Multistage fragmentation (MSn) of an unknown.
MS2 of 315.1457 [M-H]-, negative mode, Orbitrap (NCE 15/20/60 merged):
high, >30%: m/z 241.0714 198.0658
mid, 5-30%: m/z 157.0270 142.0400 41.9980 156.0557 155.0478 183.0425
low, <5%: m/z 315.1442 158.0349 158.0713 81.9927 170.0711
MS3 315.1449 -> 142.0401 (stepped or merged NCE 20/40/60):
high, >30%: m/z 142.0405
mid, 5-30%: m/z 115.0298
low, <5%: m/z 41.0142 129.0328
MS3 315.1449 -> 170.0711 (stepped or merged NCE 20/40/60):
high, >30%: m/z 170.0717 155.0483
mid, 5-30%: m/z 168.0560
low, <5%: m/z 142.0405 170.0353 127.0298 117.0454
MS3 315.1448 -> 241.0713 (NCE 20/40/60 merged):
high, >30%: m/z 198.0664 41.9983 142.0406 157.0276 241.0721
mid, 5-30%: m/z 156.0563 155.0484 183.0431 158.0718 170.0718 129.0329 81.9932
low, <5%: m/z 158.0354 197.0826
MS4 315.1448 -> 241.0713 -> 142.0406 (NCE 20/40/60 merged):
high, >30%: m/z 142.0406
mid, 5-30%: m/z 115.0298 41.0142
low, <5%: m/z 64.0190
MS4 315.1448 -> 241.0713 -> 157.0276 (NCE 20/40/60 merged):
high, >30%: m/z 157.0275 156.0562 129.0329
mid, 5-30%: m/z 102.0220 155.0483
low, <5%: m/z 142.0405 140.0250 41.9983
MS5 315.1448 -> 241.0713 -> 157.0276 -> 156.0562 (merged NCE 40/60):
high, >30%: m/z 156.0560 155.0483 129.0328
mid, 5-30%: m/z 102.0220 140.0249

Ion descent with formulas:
C16H19N4O3- -(C8H15NO3)-> C8H4N3-
C16H19N4O3- -(C6H11NO3)-> C10H8N3-
C16H19N4O3- -(C4H10O)-> C12H9N4O2- -(C4H5NO2)-> C8H4N3-
C16H19N4O3- -(C4H10O)-> C12H9N4O2- -(C4H6NO)-> C8H3N3O-
{"formula": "C16H20N4O3", "smiles": "CC1Nc2cc(C#N)ccc2NC(=O)C1NC(=O)OC(C)(C)C"}
